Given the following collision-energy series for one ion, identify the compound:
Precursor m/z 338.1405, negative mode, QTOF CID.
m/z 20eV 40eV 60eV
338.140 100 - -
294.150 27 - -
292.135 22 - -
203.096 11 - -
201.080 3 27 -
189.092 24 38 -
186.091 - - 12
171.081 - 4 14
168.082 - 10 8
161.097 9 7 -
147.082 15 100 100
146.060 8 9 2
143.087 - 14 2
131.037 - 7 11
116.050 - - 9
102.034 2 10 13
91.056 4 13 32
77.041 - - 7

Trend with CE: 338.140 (C20H20NO4-) dominant early, 147.082 (C10H11O-) dominant late.
1. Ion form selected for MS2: [M-H]-
2. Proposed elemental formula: C20H21NO4
3. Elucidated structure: O=C(O)CN(Cc1ccccc1)C(=O)c1cccc(C2CCOC2)c1
